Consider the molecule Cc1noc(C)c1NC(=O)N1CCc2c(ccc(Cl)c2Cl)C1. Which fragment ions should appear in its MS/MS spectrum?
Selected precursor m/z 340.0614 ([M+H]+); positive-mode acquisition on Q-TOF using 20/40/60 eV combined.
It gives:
115.0551 ... 17.2 (C9H7+);
140.0503 ... 3.1;
149.0162 ... 13.2 (C9H6Cl+);
150.0237 ... 24.3 (C9H7Cl+);
158.0607 ... 4.6 (C10H8NO+);
166.0200 ... 4.3;
174.0112 ... 4.0 (C10H5ClN+);
175.0190 ... 7.3;
184.9926 ... 23.3 (C9H7Cl2+);
192.0222 ... 6.0 (C10H7ClNO+);
193.0298 ... 32.3;
202.0190 ... 7.1 (C9H10Cl2N+);
209.9880 ... 19.6 (C10H6Cl2N+);
227.9986 ... 100.0 (C10H8Cl2NO+);
340.0628 ... 7.5 (C15H16Cl2N3O2+)
Ion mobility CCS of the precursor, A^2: 180.8
